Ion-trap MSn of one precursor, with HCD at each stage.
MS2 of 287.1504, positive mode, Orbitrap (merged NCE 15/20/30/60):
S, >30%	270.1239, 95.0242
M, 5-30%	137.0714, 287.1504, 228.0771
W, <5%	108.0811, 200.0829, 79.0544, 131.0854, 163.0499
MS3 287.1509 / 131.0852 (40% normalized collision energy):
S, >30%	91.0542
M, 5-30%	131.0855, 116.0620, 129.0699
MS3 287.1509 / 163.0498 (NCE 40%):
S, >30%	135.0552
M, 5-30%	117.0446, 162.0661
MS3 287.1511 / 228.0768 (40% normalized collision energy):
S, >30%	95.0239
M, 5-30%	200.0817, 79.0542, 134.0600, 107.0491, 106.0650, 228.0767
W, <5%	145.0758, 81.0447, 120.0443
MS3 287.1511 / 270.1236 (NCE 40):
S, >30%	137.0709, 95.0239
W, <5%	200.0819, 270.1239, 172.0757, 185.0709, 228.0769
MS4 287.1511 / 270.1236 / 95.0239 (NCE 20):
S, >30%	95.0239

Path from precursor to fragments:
C15H19N4O2+, minus C7H12N2 gives C8H7N2O2+
C15H19N4O2+, minus C3H9N gives C12H10N3O2+
C15H19N4O2+, minus H3N gives C15H16N3O2+, minus C11H13NO gives C4H3N2O+
1. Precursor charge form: [M+H]+
2. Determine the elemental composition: C15H18N4O2
3. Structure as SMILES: Cc1ccc(C(N)=O)cc1NC(=O)c1cnn(C(C)C)c1
